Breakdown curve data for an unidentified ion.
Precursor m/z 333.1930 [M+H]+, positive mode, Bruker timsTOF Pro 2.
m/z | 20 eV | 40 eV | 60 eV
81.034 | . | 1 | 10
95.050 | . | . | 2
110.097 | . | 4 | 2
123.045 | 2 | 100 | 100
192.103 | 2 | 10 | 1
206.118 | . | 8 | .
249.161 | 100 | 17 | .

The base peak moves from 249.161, C14H21N2O2+, at the lowest energy to 123.045, C7H7O2+, at the highest.
FRAGMENTS: 249.161 C14H21N2O2+; 192.103 C11H14NO2+; 123.045 C7H7O2+
FORMULA: C17H24N4O3
SMILES: Cc1cc(C(=O)NC2CCN(C(C)c3nnc(C)o3)CC2)c(C)o1
